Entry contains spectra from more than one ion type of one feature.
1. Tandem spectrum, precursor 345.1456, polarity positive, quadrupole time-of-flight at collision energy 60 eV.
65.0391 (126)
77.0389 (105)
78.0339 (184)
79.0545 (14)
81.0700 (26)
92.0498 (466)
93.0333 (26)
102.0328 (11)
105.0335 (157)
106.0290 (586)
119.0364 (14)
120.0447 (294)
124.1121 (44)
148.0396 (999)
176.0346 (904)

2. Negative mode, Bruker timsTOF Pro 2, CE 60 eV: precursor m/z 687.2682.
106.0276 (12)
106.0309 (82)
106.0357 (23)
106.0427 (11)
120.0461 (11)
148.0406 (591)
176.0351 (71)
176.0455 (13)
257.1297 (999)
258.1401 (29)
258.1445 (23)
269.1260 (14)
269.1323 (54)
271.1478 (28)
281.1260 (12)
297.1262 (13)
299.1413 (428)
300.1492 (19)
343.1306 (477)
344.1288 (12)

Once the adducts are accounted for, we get 344.1383 from 345.1456 as [M+H]+, 344.1377 from 687.2682 as [2M-H]-.
Which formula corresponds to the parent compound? C18H20N2O5. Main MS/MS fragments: from the [2M-H]- precursor, 343.1306 C18H19N2O5-, 299.1413 C17H19N2O3-, 257.1297 C15H17N2O2-, 148.0406 C8H6NO2-, 106.0309 C6H4NO-. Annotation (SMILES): O=C1COc2cc(C(=O)N3C(C(=O)O)CC4CCCCC43)ccc2N1.
